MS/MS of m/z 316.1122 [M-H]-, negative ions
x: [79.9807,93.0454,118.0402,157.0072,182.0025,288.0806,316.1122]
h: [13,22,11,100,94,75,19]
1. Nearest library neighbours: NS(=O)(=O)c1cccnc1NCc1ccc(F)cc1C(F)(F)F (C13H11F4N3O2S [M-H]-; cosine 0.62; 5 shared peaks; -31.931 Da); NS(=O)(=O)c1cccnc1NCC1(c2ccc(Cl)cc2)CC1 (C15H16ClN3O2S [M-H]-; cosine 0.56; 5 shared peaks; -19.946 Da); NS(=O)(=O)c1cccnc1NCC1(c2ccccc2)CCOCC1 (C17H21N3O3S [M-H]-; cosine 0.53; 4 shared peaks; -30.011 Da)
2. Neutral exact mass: 317.1198
3. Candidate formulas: C13H23ClF3NS (+0.9 ppm), C16H19N3O2S (-1.0 ppm), C8H23N5O4S2 (+1.0 ppm), C11H19F4N3OS (+3.1 ppm); 24 CHNOPSFCl formulas within 5 ppm
4. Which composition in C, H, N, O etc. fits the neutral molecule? C16H19N3O2S
5. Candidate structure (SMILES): NS(=O)(=O)c1cccnc1NCC1(c2ccccc2)CCC1
6. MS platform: Orbitrap ID-X
7. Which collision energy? NCE 45%
